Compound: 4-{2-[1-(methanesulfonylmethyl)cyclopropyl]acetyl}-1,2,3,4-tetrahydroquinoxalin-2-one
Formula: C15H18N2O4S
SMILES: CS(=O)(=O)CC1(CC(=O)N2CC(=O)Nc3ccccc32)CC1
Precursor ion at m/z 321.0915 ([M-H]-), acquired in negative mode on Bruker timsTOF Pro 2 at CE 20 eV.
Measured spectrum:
s (> 30 %) at m/z 321.0913 173.0275 147.0563.
w (≤ 5 %) at m/z 78.9856 109.0655.
Ion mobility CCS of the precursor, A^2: 179.0
